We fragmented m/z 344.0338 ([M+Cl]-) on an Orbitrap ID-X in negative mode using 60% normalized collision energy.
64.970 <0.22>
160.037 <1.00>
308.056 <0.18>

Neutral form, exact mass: 309.0646
From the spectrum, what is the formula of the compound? C12H14F3NO3S
Formula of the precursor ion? C12H14ClF3NO3S-
Note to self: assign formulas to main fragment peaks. 308.056 C12H13F3NO3S-, 64.970 HO2S-
Can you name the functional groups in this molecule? sulfonamide; benzene ring; trifluoromethyl
Structure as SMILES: O=S(=O)(NCC1CCCO1)c1cccc(C(F)(F)F)c1
